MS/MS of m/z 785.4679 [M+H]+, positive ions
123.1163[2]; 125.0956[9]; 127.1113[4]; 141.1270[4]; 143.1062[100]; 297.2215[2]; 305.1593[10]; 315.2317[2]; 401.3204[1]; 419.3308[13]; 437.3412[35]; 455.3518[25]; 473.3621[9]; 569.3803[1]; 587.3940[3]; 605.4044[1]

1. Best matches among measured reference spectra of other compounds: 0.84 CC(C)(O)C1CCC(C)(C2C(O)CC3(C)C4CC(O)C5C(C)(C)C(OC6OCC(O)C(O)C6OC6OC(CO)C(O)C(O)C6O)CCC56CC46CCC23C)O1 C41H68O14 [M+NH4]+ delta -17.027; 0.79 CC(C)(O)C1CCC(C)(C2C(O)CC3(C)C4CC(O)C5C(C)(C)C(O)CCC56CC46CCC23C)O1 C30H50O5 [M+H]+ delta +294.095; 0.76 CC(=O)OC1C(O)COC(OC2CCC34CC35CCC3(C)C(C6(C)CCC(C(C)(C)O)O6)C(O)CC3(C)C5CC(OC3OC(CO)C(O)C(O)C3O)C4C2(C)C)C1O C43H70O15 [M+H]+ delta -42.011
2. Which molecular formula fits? C41H68O14
3. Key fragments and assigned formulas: 455.3518 C30H47O3+, 437.3412 C30H45O2+, 143.1062 C8H15O2+
4. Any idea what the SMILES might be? CC(C)(OC1OC(CO)C(O)C(O)C1O)C1CCC(C)(C2C(O)CC3(C)C4CC(O)C5C(C)(C)C(OC6OCC(O)C(O)C6O)CCC56CC46CCC23C)O1
5. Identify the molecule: Isoastragaloside IV
6. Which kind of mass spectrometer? Orbitrap ID-X
7. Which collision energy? 15% (normalized)
